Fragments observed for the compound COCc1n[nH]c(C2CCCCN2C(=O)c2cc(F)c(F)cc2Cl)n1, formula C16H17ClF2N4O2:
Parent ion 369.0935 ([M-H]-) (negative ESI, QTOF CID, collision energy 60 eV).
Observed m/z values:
strong (>30%): 221.104 178.099 151.075
medium (5-30%): 291.070 152.084 148.088 121.065
weak (<5%): 180.032 164.083 147.081 146.073 120.054 92.050
CCS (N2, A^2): 179.7
